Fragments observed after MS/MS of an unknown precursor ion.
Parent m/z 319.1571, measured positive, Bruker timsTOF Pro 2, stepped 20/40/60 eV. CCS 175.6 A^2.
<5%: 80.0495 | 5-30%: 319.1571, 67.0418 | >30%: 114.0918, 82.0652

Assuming [M+H]+, subtracting the adduct gives 319.1571 - 1.0073 = 318.1498 Da for the neutral.
Of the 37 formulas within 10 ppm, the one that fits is C16H19FN4O2 (+1.9 ppm, RDBE 9).
Major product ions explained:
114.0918 C6H12NO+, loss of C10H8FN3O
82.0652 C5H8N+, loss of C11H12FN3O2
67.0418 C4H5N+, loss of C12H15FN3O2
Observed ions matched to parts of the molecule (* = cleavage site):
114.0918 *C1CC(OC)CN1C
82.0652 *C1CC(*)N(C)C1
These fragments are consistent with (2S,4S)-N-[1-(2-fluorophenyl)-1H-pyrazol-4-yl]-4-methoxy-1-methylpyrrolidine-2-carboxamide, C16H19FN4O2 (N1(C)CC(OC)CC1C(=O)Nc1cnn(-c2ccccc2F)c1).
